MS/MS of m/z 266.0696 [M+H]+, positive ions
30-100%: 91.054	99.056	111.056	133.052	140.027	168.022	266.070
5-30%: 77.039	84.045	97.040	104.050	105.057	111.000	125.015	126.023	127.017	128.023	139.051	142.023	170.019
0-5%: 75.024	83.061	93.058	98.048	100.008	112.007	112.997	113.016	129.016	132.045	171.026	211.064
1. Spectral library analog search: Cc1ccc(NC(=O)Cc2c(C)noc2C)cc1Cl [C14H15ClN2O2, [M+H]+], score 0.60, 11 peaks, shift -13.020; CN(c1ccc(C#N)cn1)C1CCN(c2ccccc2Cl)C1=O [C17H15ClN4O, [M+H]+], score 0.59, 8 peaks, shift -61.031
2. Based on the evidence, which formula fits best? C12H12ClN3O2
3. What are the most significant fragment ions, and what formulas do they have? 168.022 C8H7ClNO+, 140.027 C7H7ClN+, 111.056 C5H7N2O+, 105.057 C7H7N+, 104.050 C7H6N+, 99.056 C4H7N2O+, 97.040 C4H5N2O+, 77.039 C6H5+
4. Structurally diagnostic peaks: 125.015 = chlorobenzyl; 77.039 = phenyl
5. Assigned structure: Cn1cc(OCC(=O)Nc2cccc(Cl)c2)cn1
6. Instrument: Bruker timsTOF Pro 2
7. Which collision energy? 20/40/60 eV combined
8. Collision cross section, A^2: 167.4
